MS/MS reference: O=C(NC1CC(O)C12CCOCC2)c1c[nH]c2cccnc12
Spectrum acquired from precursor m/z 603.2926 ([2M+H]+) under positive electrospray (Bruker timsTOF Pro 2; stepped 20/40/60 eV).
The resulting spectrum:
strong (>30%): 145.041 [C8H5N2O+] 302.151 [C16H20N3O3+]
medium (5-30%): 144.057 [C8H6N3+]
weak (<5%): 140.108 [C8H14NO+] 158.118 [C8H16NO2+]
